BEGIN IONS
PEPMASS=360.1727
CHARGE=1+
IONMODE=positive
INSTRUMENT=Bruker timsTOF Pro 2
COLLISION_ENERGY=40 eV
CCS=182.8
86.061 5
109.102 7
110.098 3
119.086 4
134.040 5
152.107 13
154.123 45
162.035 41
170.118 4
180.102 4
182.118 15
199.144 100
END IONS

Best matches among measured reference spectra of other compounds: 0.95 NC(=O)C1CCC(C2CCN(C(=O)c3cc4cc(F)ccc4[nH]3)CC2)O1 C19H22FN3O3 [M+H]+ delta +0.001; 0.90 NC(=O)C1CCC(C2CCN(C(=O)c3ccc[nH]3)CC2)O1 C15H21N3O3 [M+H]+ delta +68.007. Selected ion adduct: [M+H]+. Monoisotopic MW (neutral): 359.1645. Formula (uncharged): C19H22FN3O3. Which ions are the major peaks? 199.144 C10H19N2O2+; 182.118 C10H16NO2+; 162.035 C9H5FNO+; 154.123 C9H16NO+; 152.107 C9H14NO+. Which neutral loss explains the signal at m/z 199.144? C9H4FNO. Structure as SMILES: NC(=O)C1CCC(C2CCN(C(=O)c3cc4c(F)cccc4[nH]3)CC2)O1.
